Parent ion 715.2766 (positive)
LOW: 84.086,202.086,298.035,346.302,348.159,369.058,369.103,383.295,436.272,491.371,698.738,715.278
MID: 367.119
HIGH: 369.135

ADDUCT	[2M+Na]+
FORMULA	C17H19FN4O3
SMILES	COCCN1C(=O)NC2CN(C(=O)c3ccc(F)c(C#N)c3)CCC21
INSTRUMENT	Bruker timsTOF Pro 2
COLLISION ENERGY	20 eV
CCS	294.9
